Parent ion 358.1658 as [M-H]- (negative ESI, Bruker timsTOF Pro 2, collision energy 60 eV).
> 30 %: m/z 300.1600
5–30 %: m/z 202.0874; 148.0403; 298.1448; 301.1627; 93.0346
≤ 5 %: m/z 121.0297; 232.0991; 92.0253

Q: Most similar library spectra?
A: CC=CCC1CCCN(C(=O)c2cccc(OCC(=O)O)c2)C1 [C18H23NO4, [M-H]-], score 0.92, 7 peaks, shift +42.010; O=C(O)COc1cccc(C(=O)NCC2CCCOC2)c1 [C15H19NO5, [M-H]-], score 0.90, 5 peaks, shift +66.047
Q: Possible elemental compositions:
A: C20H25NO5 (-0.5 ppm), C13H28ClF2N5S (+2.4 ppm), C12H26FN3O8 (+7.5 ppm), C13H25ClF3N5O (+8.6 ppm), C19H26N3O2P (-8.9 ppm); 55 CHNOPSFCl formulas within 10 ppm
Q: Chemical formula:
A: C20H25NO5
Q: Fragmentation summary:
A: 300.1600 C18H22NO3-, 298.1448 C18H20NO3-, 202.0874 C12H12NO2-, 148.0403 C8H6NO2-, 93.0346 C6H5O-
Q: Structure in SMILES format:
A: O=C(O)COc1cccc(C(=O)N2CC3(CCOCC3)C3CCCC32)c1
